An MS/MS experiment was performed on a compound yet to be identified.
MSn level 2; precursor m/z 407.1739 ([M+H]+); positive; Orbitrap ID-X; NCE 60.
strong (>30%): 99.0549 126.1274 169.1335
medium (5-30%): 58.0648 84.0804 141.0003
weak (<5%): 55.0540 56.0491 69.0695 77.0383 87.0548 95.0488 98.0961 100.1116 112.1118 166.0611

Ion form [M+H]+; neutral M computed as 407.1739 - 1.0073 = 406.1666.
Q: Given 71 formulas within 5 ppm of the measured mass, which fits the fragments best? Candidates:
C14H27ClN8O2S 0.0 ppm, 100%
C13H27N8O3PS +0.4 ppm, 100%
C12H23FN10O3S +1.7 ppm, 100%
C19H26N4O4S -2.1 ppm, 100%
Rather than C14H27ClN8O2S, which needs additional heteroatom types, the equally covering C19H26N4O4S is selected (-2.1 ppm, RDBE 9).
Peak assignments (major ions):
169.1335 C9H17N2O+, loss of C10H10N2O3S
141.0003 C6H5O2S+, loss of C13H22N4O2
126.1274 C8H16N+, loss of C11H11N3O4S
99.0549 C4H7N2O+, loss of C15H20N2O3S
84.0804 C5H10N+, loss of C14H17N3O4S; tetrahydropyridinium (piperidine type)
58.0648 C3H8N+, loss of C16H19N3O4S
55.0540 C4H7+, loss of C15H20N4O4S
Substructures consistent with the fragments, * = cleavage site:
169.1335 *C(=O)NCCN1CCC(C)CC1
141.0003 *S(=O)(=O)c1ccccc1
126.1274 *CCN1CCC(C)CC1
84.0804 *C1CCN(*)CC1
The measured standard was 3-[2-(BENZENESULFONYL)ETHYL]-N-[2-(4-METHYLPIPERIDIN-1-YL)ETHYL]-1,2,4-OXADIAZOLE-5-CARBOXAMIDE (C19H26N4O4S), SMILES CC1CCN(CCNC(=O)c2nc(CCS(=O)(=O)c3ccccc3)no2)CC1.
